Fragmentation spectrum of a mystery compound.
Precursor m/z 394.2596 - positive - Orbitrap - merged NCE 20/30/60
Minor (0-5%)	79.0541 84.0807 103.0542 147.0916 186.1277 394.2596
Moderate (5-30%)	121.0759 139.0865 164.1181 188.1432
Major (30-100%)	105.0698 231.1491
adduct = [M+H]+
precursor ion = C23H32N5O+
formula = C23H31N5O
smiles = O=C(NC1CCN(CCc2ccccc2)CC1)N1CCN(c2ccccn2)CC1
